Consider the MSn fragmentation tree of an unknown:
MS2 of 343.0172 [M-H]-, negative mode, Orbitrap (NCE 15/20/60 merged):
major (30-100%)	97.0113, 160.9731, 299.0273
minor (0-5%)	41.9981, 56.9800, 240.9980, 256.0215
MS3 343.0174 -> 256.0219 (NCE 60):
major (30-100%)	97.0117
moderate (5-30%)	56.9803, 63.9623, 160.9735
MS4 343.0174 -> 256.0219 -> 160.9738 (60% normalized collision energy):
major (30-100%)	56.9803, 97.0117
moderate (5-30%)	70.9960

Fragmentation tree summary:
C11H11N4O5S2- -(C2HNO3)-> C9H10N3O2S2- -(C4H5N3)-> C5H5O2S2-
Which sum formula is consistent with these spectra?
C11H12N4O5S2
Proper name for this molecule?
5-{[1-(carbamoylmethyl)-1H-pyrazol-4-yl]sulfamoyl}-3-methylthiophene-2-carboxylic acid
SMILES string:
Cc1cc(S(=O)(=O)Nc2cnn(CC(N)=O)c2)sc1C(=O)O
